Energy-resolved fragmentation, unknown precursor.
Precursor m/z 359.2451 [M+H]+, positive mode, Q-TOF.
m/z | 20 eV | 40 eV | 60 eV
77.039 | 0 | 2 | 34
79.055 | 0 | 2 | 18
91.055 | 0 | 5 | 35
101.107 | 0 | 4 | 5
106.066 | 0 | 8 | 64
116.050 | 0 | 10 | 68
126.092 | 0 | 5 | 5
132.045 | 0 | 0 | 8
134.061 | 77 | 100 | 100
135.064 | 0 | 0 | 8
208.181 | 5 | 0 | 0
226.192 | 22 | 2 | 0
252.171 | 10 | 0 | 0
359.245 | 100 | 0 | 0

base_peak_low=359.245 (C20H31N4O2+); base_peak_high=134.061 (C8H8NO+)
Key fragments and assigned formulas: 252.171 C13H22N3O2+; 226.192 C12H24N3O+; 134.061 C8H8NO+; 116.050 C8H6N+; 106.066 C7H8N+; 91.055 C7H7+; 79.055 C6H7+; 77.039 C6H5+. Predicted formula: C20H30N4O2. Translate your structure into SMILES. CNc1ccccc1C(=O)N1CCC(CC(=O)N2CCN(C)CC2)CC1. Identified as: 2-{1-[2-(methylamino)benzoyl]piperidin-4-yl}-1-(4-methylpiperazin-1-yl)ethan-1-one.
